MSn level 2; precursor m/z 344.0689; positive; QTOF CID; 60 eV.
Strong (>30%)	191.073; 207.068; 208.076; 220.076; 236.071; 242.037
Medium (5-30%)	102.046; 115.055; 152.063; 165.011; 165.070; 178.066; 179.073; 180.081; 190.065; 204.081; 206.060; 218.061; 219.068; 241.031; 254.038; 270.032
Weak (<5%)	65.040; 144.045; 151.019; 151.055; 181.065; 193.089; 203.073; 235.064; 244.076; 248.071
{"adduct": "[M+H]+", "neutral_mass": "343.0611", "precursor_ion": "C18H15ClNO4+", "fragments": "242.037 C14H9ClNO+, 220.076 C15H10NO+, 208.076 C14H10NO+, 207.068 C14H9NO+, 191.073 C14H9N+", "formula": "C18H14ClNO4", "rdbe": "12", "groups": "carboxylic acid; benzene ring", "smiles": "O=C(O)CCOc1cccc(C=C(Cl)c2nc3ccccc3o2)c1"}
